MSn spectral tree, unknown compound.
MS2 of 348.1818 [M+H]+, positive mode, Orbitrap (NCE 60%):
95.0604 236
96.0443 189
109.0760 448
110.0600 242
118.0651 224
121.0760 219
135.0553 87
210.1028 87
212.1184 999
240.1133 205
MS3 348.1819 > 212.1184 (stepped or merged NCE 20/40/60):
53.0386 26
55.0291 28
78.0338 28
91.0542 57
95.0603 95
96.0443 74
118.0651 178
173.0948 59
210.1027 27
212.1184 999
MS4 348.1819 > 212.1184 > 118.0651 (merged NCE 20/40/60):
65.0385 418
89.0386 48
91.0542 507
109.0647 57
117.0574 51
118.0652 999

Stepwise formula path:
C20H22N5O+ -(C7H8N2O)-> C13H14N3+
- Provide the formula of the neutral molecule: C20H21N5O
- Translate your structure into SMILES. Cc1cccc(-c2nnc3n2CC(C(=O)Nc2cc(C)ccn2)CC3)c1
